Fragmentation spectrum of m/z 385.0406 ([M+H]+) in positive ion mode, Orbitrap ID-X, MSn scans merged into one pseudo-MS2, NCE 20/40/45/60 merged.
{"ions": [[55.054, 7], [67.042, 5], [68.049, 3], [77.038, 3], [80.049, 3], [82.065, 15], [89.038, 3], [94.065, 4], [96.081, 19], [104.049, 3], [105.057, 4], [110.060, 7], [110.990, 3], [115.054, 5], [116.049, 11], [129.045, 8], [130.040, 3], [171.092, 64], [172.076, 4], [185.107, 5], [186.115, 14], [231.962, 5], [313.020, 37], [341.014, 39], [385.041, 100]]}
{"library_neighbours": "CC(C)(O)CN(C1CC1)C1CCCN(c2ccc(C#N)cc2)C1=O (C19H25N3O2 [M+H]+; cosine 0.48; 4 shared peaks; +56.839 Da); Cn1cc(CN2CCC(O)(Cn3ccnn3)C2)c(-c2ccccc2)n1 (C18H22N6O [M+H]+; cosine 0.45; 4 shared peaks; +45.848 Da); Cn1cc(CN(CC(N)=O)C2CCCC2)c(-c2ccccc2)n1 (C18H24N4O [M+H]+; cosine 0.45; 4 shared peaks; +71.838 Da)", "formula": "C15H17IN2O2", "fragments": "341.014 C13H14IN2O+, 313.020 C12H14IN2+, 186.115 C12H14N2+, 171.092 C11H11N2+, 116.049 C8H6N+, 110.060 C6H8NO+, 96.081 C6H10N+, 82.065 C5H8N+", "smiles": "c1(N2CCC=C(N3CCOCC3)C2=O)ccc(I)cc1"}
